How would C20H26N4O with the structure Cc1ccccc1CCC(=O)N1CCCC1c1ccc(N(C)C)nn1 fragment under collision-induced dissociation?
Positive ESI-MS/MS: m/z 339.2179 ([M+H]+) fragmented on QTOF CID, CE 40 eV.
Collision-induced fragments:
- MAJOR: 176.119
- MODERATE: 124.088 133.077 161.095 164.119 193.144
- MINOR: 105.072 106.066 119.086 132.068 160.088 174.103
Ion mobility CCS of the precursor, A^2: 178.1
